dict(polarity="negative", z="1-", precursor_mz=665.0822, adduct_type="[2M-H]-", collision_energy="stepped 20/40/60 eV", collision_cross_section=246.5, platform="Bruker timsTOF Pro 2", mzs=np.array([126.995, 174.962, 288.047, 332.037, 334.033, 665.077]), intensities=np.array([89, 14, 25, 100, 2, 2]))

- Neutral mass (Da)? 333.0438
- Anyone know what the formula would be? C13H16ClNO5S
- Which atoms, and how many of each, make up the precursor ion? C26H31Cl2N2O10S2-
- For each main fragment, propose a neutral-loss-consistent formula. 332.037 C13H15ClNO5S-, 288.047 C12H15ClNO3S-, 174.962 C6H4ClO2S-, 126.995 C6H4ClO-
- Structure, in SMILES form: CC1CCC(O)CN1S(=O)(=O)c1ccc(C(=O)O)c(Cl)c1
